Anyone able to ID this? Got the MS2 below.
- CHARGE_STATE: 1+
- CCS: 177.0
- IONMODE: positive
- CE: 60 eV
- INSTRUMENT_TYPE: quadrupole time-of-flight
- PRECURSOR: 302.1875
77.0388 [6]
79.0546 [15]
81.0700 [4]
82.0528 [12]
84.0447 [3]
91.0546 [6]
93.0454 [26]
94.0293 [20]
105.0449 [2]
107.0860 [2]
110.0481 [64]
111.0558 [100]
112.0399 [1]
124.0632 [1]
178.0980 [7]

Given [M+H]+, one obtains M = 302.1875 - 1.0073 = 301.1802 Da.
At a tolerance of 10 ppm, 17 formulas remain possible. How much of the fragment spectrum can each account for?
C10H23N9S +1.7 ppm, 100%
C17H23N3O2 +4.0 ppm, 100%
C12H21F2N7 -8.1 ppm, 100%
C10H20FN9O +9.1 ppm, 100%
No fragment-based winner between C17H23N3O2 and C10H23N9S; C17H23N3O2 is assigned (+4.0 ppm, RDBE 8).
Explaining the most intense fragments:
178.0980 C9H12N3O+, loss of C8H12O
111.0558 C5H7N2O+, loss of C12H17NO
110.0481 C5H6N2O+, loss of C12H18NO
94.0293 C5H4NO+, loss of C12H20N2O
93.0454 C5H5N2+, loss of C12H19NO2
82.0528 C4H6N2+, loss of C13H18NO2
79.0546 C6H7+, loss of C11H17N3O2
For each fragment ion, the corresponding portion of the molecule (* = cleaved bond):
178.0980 *Nc1ncccc1OCCCC#N
111.0558 *Nc1ncccc1O*
110.0481 *Nc1ncccc1O*
94.0293 *Oc1cccnc1*
Conclusion: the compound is C(CC1CCCC1)C(=O)Nc1ncccc1OCCCC#N, formula C17H23N3O2.
